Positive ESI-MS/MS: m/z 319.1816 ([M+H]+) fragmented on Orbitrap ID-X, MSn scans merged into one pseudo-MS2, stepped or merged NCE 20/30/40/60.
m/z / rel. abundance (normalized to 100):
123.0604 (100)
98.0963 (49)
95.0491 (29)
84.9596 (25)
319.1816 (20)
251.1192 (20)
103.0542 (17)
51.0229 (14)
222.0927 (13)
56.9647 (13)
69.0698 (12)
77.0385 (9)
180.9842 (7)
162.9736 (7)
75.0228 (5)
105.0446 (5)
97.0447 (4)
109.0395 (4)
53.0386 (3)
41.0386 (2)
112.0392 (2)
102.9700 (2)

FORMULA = C18H23FN2O2
SMILES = c1(CNC(=O)C2CC(=O)N(C3CCCC3)C2)c(C)cccc1F
